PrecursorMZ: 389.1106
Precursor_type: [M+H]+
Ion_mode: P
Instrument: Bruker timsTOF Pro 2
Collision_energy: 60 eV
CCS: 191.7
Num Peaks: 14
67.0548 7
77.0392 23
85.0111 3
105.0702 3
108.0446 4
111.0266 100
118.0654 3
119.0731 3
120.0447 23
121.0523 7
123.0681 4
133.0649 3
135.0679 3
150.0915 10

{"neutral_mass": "388.1028", "precursor_ion": "C18H21N4O2S2+", "fragments": "120.0447 C7H6NO+; 111.0266 C6H7S+; 77.0392 C6H5+", "diagnostic_ions": "77.0392 = phenyl", "formula": "C18H20N4O2S2", "smiles": "COc1ccccc1NC(=O)C(C)Sc1nncn1CCc1cccs1", "name": "N-(2-methoxyphenyl)-2-({4-[2-(thiophen-2-yl)ethyl]-4H-1,2,4-triazol-3-yl}sulfanyl)propanamide"}
